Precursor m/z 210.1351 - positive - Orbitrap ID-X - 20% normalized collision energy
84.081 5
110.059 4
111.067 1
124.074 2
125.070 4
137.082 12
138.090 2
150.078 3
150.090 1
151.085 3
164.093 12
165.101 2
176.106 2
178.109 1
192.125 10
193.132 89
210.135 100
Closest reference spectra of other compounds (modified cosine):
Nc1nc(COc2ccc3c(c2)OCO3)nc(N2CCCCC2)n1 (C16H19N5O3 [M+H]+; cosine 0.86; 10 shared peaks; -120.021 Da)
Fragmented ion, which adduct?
[M+H]+
Formulas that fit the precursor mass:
C9H15N5O (+0.8 ppm), C6H16FN5O2 (-4.7 ppm)
Which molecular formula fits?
C9H15N5O
What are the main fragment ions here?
193.132 C9H15N5+; 192.125 C9H14N5+; 164.093 C7H10N5+; 150.078 C6H8N5+; 137.082 C6H9N4+; 125.070 C4H7N5+; 84.081 C5H10N+
Can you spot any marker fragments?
84.081 = tetrahydropyridinium (piperidine type)
Class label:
Organonitrogen compounds / Amines
What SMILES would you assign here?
N=c1nc(N2CCCCC2)cc(N)n1O
Exam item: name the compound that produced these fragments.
minoxidil
